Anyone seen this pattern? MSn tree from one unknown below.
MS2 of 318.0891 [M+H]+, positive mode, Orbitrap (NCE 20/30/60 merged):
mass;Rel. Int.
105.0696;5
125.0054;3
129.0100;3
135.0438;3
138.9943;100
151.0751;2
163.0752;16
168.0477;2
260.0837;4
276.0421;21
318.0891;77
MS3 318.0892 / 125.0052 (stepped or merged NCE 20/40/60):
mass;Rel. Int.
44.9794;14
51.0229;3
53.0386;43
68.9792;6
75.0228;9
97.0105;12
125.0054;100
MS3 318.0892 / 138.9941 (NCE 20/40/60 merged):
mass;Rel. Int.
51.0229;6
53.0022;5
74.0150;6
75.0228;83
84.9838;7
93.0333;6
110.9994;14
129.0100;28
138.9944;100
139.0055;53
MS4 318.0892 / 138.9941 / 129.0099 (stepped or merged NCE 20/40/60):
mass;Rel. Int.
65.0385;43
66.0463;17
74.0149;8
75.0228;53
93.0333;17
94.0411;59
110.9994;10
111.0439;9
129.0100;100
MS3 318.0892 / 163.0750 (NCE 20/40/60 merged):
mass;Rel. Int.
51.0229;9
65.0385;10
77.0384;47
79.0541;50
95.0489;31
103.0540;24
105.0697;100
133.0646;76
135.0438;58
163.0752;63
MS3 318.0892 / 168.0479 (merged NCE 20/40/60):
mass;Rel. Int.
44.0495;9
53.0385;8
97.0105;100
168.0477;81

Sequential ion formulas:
C17H17ClNO3+, minus C10H13NO2 gives C7H4ClO+
C17H17ClNO3+, minus C7H6ClNO gives C10H11O2+
{"formula": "C17H16ClNO3", "smiles": "CCCc1cc2c(cc1NC(=O)c1ccccc1Cl)OCO2"}
